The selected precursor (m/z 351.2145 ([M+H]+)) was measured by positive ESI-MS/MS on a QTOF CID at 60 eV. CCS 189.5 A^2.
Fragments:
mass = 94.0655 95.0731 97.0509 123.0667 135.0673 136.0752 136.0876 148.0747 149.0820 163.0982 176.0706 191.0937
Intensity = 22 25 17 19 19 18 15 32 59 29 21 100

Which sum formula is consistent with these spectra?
C16H26N6O3
What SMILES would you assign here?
CC1=C(C(=O)NCCNC(=O)OC(C)(C)C)C(C)n2ncnc2N1C
